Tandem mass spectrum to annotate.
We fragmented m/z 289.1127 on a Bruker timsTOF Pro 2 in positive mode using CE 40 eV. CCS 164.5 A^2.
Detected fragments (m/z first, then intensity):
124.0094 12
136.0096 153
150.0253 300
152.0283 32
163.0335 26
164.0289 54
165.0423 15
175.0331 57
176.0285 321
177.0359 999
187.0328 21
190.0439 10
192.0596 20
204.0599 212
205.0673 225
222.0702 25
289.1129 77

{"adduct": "[M+H]+", "fragments": "204.0599 C10H10N3S+, 176.0285 C8H6N3S+, 136.0096 C6H4N2S+", "formula": "C14H16N4OS", "groups": "amide, aniline nitrogen, pyrrolidine, thiophene, pyrimidine", "smiles": "O=C(NC1CC1)C1CCCN1c1ncnc2ccsc12"}
